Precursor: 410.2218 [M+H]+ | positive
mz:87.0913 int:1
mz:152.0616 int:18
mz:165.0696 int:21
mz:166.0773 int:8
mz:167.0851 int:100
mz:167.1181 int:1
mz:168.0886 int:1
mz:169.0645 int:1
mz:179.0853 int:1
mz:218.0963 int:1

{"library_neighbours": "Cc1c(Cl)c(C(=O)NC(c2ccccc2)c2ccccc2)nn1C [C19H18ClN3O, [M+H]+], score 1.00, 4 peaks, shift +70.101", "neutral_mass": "409.2154", "candidate_formulas": "C17H33FN3O5P (+0.8 ppm), C16H29F2N5O5 (+2.1 ppm), C27H27N3O (-2.2 ppm), C21H32ClF4N (-3.5 ppm); 31 CHNOPSFCl formulas within 5 ppm", "formula": "C27H27N3O", "fragments": "167.0851 C13H11+, 166.0773 C13H10+, 165.0696 C13H9+", "smiles": "O=C(Cc1c[nH]c2ccccc12)N1CCN(C(c2ccccc2)c2ccccc2)CC1", "instrument": "Orbitrap ID-X", "collision_energy": "NCE 60"}
